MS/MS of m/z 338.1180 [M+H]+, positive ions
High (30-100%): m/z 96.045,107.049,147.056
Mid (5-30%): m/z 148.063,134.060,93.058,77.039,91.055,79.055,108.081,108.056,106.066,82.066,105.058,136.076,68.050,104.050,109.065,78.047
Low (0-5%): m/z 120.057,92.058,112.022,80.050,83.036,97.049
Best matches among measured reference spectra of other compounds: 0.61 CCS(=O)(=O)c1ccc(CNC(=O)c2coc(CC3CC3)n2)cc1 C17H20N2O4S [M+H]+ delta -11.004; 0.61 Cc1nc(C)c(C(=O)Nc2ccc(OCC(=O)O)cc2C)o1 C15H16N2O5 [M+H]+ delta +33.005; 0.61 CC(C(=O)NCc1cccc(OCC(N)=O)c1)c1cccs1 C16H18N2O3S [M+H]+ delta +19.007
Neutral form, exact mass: 337.1096
Molecular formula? C15H19N3O4S
Assign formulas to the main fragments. 148.063 C8H8N2O+, 147.056 C8H7N2O+, 107.049 C7H7O+
Diagnostic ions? 77.039 = phenyl
Resolved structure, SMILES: COc1cc(C)ccc1-c1noc(CC2CNCCS2(=O)=O)n1
Instrument: Bruker timsTOF Pro 2
CE: 60 eV
